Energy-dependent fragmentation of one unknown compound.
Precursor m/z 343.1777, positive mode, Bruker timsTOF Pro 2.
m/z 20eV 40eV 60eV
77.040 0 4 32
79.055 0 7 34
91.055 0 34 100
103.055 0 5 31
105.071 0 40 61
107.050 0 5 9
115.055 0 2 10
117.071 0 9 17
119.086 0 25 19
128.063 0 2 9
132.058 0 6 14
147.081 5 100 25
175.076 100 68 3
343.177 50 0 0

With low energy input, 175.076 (C11H11O2+) is the prominent product ion; with high energy input, 91.055 (C7H7+) is.
{"adduct": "[M+H]+", "fragments": "175.076 C11H11O2+, 147.081 C10H11O+, 132.058 C7H6N3+, 119.086 C9H11+, 117.071 C9H9+, 115.055 C9H7+, 105.071 C8H9+, 103.055 C8H7+", "formula": "C18H22N4O3", "smiles": "Cn1cnnc1C1CN(C(=O)c2cc(C3CC3)oc2C2CC2)CCO1"}
